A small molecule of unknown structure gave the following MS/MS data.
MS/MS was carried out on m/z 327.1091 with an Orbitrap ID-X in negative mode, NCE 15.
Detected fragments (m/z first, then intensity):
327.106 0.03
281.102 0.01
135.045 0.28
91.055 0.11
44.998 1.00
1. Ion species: [M+HCOO]-
2. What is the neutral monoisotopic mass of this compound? 282.1103
3. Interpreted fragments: 135.045 C8H7O2-; 91.055 C7H7-; 44.998 CHO2-
4. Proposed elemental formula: C14H18O6
5. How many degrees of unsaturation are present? 6
6. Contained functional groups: ester, alcohol, glycoside, benzene ring
7. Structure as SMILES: CC1OC(OC(=O)Cc2ccccc2)C(O)C(O)C1O
8. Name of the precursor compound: Phenylacetyl 6-deoxy-alpha-L-talopyranoside
9. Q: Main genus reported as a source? Streptomyces
